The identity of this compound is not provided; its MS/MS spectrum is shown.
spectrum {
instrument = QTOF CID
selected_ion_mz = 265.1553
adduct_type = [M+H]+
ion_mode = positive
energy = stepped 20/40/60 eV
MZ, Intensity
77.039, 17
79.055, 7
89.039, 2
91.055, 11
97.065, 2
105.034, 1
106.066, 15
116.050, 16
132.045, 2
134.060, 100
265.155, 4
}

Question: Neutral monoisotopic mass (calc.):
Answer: 264.1474
Question: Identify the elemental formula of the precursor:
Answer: C14H21N2O3+
Question: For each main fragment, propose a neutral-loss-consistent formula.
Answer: 134.060 C8H8NO+; 116.050 C8H6N+; 106.066 C7H8N+; 91.055 C7H7+; 77.039 C6H5+
Question: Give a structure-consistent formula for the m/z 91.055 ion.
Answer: C7H7+
Question: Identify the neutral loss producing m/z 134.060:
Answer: C6H13NO2
Question: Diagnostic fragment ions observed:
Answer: 77.039 = phenyl
Question: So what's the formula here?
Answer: C14H20N2O3
Question: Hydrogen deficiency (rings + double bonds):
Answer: 6
Question: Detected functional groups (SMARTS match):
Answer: amide, alcohol, aniline nitrogen, benzene ring
Question: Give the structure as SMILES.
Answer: CNc1ccccc1C(=O)NCC1(O)CCOC1C
